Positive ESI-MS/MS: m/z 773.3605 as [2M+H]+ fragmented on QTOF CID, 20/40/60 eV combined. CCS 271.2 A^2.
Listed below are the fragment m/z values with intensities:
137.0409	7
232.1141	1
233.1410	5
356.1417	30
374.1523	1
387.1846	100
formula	C20H23FN4O3
smiles	c12cc(C(=O)NC)nn1CC1(CCN(C(=O)c3cc(C)ccc3F)CC1)OC2
